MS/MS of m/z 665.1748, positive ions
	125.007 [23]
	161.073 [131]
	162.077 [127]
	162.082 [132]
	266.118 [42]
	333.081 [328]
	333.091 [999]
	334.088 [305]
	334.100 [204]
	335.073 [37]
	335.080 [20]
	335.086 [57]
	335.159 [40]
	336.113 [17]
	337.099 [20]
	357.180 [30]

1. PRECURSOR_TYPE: [2M+H]+
2. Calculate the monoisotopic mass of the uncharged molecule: 332.0831
3. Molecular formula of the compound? C16H16N2O4S
4. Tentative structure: COc1ccccc1S(=O)(=O)Nc1ccc2c(c1)CCC(=O)N2
5. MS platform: Bruker timsTOF Pro 2
6. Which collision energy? stepped 20/40/60 eV
7. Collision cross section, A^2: 259.6
